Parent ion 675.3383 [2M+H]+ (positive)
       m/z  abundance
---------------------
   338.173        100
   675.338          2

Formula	C17H19N7O
Fragments	338.173 C17H20N7O+
Instrument	Bruker timsTOF Pro 2
Collision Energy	20 eV
Ccs	243.9
